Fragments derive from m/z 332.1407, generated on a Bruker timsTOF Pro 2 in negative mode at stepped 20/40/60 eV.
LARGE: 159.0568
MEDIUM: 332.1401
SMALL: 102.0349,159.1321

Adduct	[M-H]-
Candidate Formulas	C9H24FN5O5S (-0.7 ppm), C20H19N3O2 (+0.7 ppm), C10H17F2N9O2 (+1.9 ppm), C12H23F4N3OS (-5.5 ppm), C18H18F3N3 (+8.1 ppm); 47 CHNOPSFCl formulas within 10 ppm
Formula	C20H19N3O2
Precursor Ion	C20H18N3O2-
Fragments	159.0568 C9H7N2O-
Smiles	O=C(Cc1n[nH]c(=O)c2ccccc12)Nc1cccc2c1CCCC2
Name	2-(4-oxo-3,4-dihydrophthalazin-1-yl)-N-(5,6,7,8-tetrahydronaphthalen-1-yl)acetamide
